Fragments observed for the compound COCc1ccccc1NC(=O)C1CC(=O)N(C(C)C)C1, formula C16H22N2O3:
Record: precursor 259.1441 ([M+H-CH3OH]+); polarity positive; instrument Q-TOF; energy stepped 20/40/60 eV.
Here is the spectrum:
[188.0716,1.00] = C11H10NO2+
[132.0811,0.28] = C9H10N+
[160.0761,0.19] = C10H10NO+
[72.0816,0.16] = C4H10N+
[118.0653,0.12] = C8H8N+
[142.0656,0.10] = C10H8N+
[117.0576,0.09] = C8H7N+
[115.0551,0.07]
[106.0659,0.05] = C7H8N+
[84.0447,0.04] = C4H6NO+
[91.0550,0.04] = C7H7+
[259.1431,0.03] = C15H19N2O2+
[89.0369,0.02] = C7H5+
[126.0942,0.02]
Ion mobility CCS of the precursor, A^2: 173.0
